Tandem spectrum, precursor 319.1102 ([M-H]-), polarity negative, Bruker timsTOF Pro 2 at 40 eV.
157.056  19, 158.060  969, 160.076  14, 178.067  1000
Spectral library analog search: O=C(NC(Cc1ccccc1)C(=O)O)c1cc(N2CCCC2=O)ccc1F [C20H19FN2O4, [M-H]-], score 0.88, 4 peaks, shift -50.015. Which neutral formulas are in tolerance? C16H17FN2O4 (+0.8 ppm), C10H23Cl2FN4O2 (-2.3 ppm), C13H24ClF3OS (-4.3 ppm); 59 CHNOPSFCl formulas within 10 ppm. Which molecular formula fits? C16H17FN2O4. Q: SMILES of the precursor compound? O=C(O)C1CCN(C(=O)c2cc(N3CCCC3=O)ccc2F)C1.
